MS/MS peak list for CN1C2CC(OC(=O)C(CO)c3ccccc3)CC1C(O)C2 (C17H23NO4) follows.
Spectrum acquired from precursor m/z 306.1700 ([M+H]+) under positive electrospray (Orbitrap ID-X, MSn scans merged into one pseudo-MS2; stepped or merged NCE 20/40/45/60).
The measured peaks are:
peak_mz: 140.1068, 306.1697, 122.0962, 91.0540, 58.0650, 103.0540, 79.0540, 65.0385, 81.0696, 83.0489, 55.0541, 82.0648, 121.0645, 95.0490, 73.0520, 94.0649
INTENSITY: 100, 67, 19, 17, 10, 9, 7, 6, 6, 5, 5, 5, 5, 4, 4, 3
ann: C8H14NO+, C17H24NO4+, C8H12N+, C7H7+, C3H8N+, C8H7+, C6H7+, C5H5+, C6H9+, C5H7O+, C4H7+, C5H8N+, C8H9O+, C6H7O+, C3H7NO+, C6H8N+
